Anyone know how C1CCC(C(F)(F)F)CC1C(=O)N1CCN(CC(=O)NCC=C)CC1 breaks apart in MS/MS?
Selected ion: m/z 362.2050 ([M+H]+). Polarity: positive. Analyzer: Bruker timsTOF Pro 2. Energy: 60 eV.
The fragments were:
**Dominant (30-100%)** 99.092; 109.045; 111.061; 131.067
**Intermediate (5-30%)** 70.066; 91.055; 103.036; 151.074
CCS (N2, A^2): 195.0
